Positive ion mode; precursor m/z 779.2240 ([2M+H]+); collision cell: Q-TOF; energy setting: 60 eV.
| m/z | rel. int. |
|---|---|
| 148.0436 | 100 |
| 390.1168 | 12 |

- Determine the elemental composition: C15H23N3O5S2
- Predicted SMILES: Cc1ccc(NC(=O)CN2CCS(=O)(=O)CC2)cc1S(=O)(=O)N(C)C
